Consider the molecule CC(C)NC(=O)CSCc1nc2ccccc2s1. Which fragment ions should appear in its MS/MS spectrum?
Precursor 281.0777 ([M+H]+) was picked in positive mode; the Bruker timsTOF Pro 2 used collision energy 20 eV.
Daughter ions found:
[90.0016] 2; [102.0919] 8; [132.0485] 16
[148.0223] 19; [150.0380] 21; [179.9945] 82
[194.0100] 39; [221.0212] 13; [222.0049] 100
[281.0789] 80
